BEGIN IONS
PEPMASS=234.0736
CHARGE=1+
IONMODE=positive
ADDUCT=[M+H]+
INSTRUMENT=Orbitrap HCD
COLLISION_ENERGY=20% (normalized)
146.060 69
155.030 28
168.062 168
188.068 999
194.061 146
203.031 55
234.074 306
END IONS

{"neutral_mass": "233.0664", "formula": "C10H10F3NO2", "fragments": "203.031 C9H6F3O2+, 194.061 C10H9FNO2+, 188.068 C9H9F3N+, 168.062 C9H8F2N+, 146.060 C9H8NO+", "smiles": "CNC(C(=O)O)c1ccccc1C(F)(F)F"}
